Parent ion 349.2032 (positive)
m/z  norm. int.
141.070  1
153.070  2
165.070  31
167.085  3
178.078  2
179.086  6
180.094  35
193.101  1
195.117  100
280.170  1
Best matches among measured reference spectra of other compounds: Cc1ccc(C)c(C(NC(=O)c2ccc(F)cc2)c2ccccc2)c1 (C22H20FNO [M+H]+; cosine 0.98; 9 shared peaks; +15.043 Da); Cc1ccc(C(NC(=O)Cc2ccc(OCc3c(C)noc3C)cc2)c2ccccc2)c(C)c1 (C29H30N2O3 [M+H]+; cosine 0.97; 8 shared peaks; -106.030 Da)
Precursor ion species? [M+H]+
Candidate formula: C21H24N4O
Translate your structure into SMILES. Cc1ccc(C(NC(=O)CCCn2cncn2)c2ccccc2)cc1C
Instrument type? Bruker timsTOF Pro 2
Collision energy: stepped 20/40/60 eV
Collision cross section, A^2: 185.4
